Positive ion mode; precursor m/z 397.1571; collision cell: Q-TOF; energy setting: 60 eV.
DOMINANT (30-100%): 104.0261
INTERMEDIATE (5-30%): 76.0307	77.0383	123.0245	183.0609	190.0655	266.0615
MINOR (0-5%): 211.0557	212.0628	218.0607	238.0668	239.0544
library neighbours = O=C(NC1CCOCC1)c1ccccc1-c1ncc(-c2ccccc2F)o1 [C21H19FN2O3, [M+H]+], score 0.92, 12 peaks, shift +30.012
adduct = [M+H]+
formula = C22H21FN2O4
smiles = CCN(CC)C(=O)COC(=O)c1ccccc1-c1ncc(-c2ccccc2F)o1
